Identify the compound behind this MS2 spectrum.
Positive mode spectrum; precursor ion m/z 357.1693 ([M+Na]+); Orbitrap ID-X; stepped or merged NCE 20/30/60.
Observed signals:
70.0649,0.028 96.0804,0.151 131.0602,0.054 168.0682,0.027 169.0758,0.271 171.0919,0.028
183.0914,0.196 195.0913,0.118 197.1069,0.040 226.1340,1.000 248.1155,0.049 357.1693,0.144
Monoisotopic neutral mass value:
334.1794
Looking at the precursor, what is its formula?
C20H22N4NaO+
Which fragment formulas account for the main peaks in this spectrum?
226.1340 C14H16N3+, 195.0913 C13H11N2+, 183.0914 C12H11N2+, 169.0758 C11H9N2+, 96.0804 C6H10N+
Provide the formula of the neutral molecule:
C20H22N4O
Structure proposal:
N1(Cc2cc(C3CC3)on2)CCC(c2ccc3cccnc3n2)CC1
Which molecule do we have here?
2-{1-[(5-cyclopropyl-1,2-oxazol-3-yl)methyl]piperidin-4-yl}-1,8-naphthyridine
